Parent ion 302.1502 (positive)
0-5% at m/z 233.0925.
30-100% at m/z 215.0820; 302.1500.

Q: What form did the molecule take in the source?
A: [M+H]+
Q: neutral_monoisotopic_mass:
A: 301.1426
Q: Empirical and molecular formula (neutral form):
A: C16H19N3O3
Q: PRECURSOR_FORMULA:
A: C16H20N3O3+
Q: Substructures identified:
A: amide; nitrile; benzene ring; morpholine
Q: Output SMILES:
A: N#CCCCC(=O)Nc1cccc(C(=O)N2CCOCC2)c1
Q: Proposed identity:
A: 4-cyano-N-[3-(morpholine-4-carbonyl)phenyl]butanamide
Q: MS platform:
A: Bruker timsTOF Pro 2
Q: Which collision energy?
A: 20 eV
Q: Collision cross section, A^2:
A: 169.2
